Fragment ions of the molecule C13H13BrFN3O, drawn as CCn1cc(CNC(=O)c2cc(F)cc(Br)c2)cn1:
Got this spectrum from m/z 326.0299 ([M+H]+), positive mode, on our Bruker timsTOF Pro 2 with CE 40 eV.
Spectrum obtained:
Peak m/z	69.0446	81.0448	97.0761	109.0765	172.9404	200.9352
rel. int.	3	73	10	100	4	20
assignment	C3H5N2+	C4H5N2+	C5H9N2+	C6H9N2+	C6H3BrF+	C7H3BrFO+
